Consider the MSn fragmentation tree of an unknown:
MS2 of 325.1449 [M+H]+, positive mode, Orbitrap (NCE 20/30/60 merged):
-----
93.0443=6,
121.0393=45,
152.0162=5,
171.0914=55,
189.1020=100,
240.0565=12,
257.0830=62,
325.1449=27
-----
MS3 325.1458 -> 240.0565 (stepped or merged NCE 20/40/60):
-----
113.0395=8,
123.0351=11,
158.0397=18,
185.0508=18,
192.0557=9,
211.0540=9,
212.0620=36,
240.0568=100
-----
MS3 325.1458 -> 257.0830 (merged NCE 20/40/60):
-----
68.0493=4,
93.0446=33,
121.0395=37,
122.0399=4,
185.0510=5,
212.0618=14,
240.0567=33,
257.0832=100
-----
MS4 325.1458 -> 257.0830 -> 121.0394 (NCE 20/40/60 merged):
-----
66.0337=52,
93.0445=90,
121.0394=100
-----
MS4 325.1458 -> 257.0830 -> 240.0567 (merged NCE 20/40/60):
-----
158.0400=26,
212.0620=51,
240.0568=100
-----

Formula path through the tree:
C18H18FN4O+ -(C5H11N)-> C13H7FN3O+
C18H18FN4O+ -(C5H8)-> C13H10FN4O+ -(H3N)-> C13H7FN3O+
{"formula": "C18H17FN4O", "smiles": "Fc1cccc(-c2noc(-c3cccnc3NC3CCCC3)n2)c1"}
